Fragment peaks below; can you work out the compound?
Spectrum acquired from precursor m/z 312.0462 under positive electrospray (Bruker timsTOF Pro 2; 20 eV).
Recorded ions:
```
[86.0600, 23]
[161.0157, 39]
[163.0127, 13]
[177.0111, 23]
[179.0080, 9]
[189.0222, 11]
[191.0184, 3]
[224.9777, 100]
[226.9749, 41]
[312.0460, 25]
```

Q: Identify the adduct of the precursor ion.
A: [M+H]+
Q: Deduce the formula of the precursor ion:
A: C14H15ClNO3S+
Q: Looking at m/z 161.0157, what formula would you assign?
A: C10H6Cl+
Q: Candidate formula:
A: C14H14ClNO3S
Q: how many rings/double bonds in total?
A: 8
Q: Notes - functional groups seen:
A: sulfonamide, benzene ring, morpholine, aryl chloride
Q: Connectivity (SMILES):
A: O=S(=O)(c1ccc(Cl)c2ccccc12)N1CCOCC1
